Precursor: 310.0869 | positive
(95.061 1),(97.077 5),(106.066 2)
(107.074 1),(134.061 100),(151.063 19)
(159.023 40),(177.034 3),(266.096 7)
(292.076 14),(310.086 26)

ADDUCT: [M+H]+
CANDIDATE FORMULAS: C16H14F3NS (-0.9 ppm), C13H15N3O4S (+4.2 ppm), C13H16ClN5S (-6.1 ppm), C10H13F2N3O6 (+7.7 ppm), C10H11N7O5 (-8.2 ppm); 59 CHNOPSFCl formulas within 10 ppm
FORMULA: C13H15N3O4S
SMILES: Cc1cc(NS(=O)(=O)c2cn(C)c(C)n2)ccc1C(=O)O
INSTRUMENT: Bruker timsTOF Pro 2
COLLISION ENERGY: 20 eV
